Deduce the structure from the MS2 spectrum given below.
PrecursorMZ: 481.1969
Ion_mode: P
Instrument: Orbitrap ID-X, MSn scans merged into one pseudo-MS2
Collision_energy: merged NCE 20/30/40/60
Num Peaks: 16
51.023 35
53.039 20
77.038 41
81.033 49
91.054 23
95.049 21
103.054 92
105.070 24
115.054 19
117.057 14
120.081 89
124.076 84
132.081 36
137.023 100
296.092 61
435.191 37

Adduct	[M+H]+
Formula	C26H28N2O7
Groups	carboxylic acid; amide; ketone; benzene ring; piperidine
Smiles	CC(=O)N1CCC2(CC1)CC(=O)c1ccc(OCC(=O)NC(Cc3ccccc3)C(=O)O)cc1O2
